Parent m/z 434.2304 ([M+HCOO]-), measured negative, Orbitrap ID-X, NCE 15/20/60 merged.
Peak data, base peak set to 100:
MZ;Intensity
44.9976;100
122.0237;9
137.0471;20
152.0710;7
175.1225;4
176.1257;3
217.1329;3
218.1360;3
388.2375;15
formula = C21H31N3O4
smiles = COc1cccc(NC(=O)NC2CC3CCC(C2)N3C2CCOCC2)c1OC
name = 1-(2,3-Dimethoxyphenyl)-3-[8-(oxan-4-yl)-8-azabicyclo[3.2.1]octan-3-yl]urea
